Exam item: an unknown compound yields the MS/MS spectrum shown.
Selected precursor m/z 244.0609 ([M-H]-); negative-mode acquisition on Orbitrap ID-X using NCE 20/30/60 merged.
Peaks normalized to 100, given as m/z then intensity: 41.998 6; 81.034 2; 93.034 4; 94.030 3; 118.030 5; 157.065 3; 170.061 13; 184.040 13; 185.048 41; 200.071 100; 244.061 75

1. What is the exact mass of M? 245.0688
2. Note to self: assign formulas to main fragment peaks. 200.071 C12H10NO2-; 185.048 C11H7NO2-; 184.040 C11H6NO2-; 170.061 C11H8NO-; 94.030 C5H4NO-; 93.034 C6H5O-; 41.998 CNO-
3. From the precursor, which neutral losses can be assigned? CO2 (carbon dioxide) to 200.071
4. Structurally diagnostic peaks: 41.998 = cyanate
5. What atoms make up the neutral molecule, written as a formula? C13H11NO4
6. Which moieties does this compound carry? carboxylic acid, methoxy, benzene ring, pyridine
7. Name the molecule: 6-(2-methoxyphenyl)-2-oxo-1,2-dihydropyridine-3-carboxylic acid
8. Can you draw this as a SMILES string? c1ccc(-c2ccc(C(=O)O)c(=O)[nH]2)c(OC)c1
